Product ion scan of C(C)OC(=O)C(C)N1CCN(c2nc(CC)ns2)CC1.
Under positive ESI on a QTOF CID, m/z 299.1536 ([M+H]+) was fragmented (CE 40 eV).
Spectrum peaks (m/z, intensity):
minor, ≤ 5 %:
115.0329
intermediate, 5–30 %:
96.0814, 138.1030, 70.0659, 101.0175, 100.0221, 111.0920, 116.0711, 130.0440, 88.0224, 94.0660, 74.0066
dominant, > 30 %:
156.0593, 127.0328, 182.0749, 225.1173
CCS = 174.9
